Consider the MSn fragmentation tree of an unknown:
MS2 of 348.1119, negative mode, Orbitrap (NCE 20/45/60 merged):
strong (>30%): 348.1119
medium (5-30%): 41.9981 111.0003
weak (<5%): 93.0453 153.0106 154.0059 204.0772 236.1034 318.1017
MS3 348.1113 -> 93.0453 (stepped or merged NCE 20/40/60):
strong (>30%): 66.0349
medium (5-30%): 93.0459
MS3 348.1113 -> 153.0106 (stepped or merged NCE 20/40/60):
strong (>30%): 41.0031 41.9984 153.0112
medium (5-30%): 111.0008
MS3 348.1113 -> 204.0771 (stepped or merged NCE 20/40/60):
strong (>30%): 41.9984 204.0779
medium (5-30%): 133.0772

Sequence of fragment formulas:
C17H19ClN3O3- -(C12H14ClNO3)-> C5H5N2-
C17H19ClN3O3- -(C9H13N3O2)-> C8H6ClO-
C17H19ClN3O3- -(C7H9ClO)-> C10H10N3O2-
{"adduct": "[M-H]-", "formula": "C17H20ClN3O3", "smiles": "COCCn1cc(C2OCCC2NC(=O)c2ccc(Cl)cc2)cn1"}
